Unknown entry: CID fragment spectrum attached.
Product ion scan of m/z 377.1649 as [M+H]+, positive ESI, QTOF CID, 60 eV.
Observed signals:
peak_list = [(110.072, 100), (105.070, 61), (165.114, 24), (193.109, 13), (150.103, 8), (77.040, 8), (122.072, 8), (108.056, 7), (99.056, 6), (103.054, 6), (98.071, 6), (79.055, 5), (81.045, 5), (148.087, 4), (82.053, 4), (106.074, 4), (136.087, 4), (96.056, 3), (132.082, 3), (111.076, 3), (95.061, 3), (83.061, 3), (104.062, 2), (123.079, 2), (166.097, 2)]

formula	C18H24N4O3S
smiles	Cc1ccccc1CN(C1CCCN(c2ccnn2C)C1=O)S(C)(=O)=O
